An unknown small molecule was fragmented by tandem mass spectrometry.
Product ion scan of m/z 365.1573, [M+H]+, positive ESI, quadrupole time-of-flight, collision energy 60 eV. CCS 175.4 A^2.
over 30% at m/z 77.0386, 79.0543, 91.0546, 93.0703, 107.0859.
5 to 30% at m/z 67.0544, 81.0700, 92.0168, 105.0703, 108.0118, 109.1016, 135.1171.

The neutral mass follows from [M+H]+ as 365.1573 - 1.0073 = 364.1500 Da.
Filtering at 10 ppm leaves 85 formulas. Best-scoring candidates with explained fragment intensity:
C15H26ClFN4OS +0.1 ppm, 100%
C14H26FN4O2PS +0.6 ppm, 100%
C13H22F2N6O2S +2.0 ppm, 100%
C15H28N2O4S2 +2.7 ppm, 100%
C13H25FN6OS2 -4.1 ppm, 100%
While C15H28N2O4S2 and C13H22F2N6O2S explain an equal share of the peaks, the assignment goes to C15H28N2O4S2 (+2.7 ppm, RDBE 3).
The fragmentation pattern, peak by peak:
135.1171 C10H15+, loss of C5H14N2O4S2
108.0118 C2H6NO2S+, loss of C13H23NO2S
107.0859 C8H11+, loss of C7H18N2O4S2
105.0703 C8H9+, loss of C7H20N2O4S2
93.0703 C7H9+, loss of C8H20N2O4S2
91.0546 C7H7+, loss of C8H22N2O4S2
81.0700 C6H9+, loss of C9H20N2O4S2
79.0543 C6H7+, loss of C9H22N2O4S2
77.0386 C6H5+, loss of C9H24N2O4S2
Q: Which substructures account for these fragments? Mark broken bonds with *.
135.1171 *CC12CCC(CC1*)C2(C)C
108.0118 *S(=O)(=O)N(C)C
Pretty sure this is CN(C)S(=O)(=O)CCCN1C2CC3CCC2(CS1(=O)=O)C3(C)C - formula checks out as C15H28N2O4S2.
